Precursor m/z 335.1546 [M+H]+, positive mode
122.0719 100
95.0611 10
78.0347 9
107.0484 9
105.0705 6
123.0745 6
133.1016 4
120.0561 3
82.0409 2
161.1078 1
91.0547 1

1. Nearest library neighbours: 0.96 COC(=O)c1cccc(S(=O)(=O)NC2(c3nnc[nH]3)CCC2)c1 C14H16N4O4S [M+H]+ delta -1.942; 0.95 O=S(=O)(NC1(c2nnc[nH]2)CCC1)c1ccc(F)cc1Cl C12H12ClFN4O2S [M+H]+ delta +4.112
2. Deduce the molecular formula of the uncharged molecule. C16H22N4O2S
3. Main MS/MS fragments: 133.1016 C10H13+; 122.0719 C6H8N3+; 105.0705 C8H9+
4. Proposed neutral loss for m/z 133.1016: C6H10N4O2S
5. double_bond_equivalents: 8
6. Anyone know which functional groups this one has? sulfonamide; benzene ring
7. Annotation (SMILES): c1nnc(C2(NS(=O)(=O)c3ccc(CC)c(CC)c3)CCC2)[nH]1
8. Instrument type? Bruker timsTOF Pro 2
9. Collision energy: 40 eV
10. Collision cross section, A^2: 184.3
